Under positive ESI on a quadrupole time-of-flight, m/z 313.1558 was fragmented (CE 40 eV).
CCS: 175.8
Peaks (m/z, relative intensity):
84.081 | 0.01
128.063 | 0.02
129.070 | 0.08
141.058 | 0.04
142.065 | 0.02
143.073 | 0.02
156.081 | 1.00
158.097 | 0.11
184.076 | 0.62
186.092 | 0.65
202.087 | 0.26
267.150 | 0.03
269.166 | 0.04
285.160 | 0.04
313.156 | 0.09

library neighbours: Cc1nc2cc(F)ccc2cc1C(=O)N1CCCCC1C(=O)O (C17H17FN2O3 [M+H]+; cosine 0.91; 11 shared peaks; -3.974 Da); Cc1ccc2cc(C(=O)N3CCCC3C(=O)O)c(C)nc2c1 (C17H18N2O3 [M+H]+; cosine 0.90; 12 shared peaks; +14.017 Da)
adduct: [M+H]+
neutral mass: 312.1474
candidate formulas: C10H22ClFN6O2 (+2.7 ppm), C18H20N2O3 (+3.6 ppm), C12H22F2N2O5 (-3.7 ppm); 36 CHNOPSFCl formulas within 10 ppm
formula: C18H20N2O3
smiles: Cc1ccc2nc(C)c(C(=O)N3CCCCC3C(=O)O)cc2c1
name: 1-(2,6-dimethylquinoline-3-carbonyl)piperidine-2-carboxylic acid
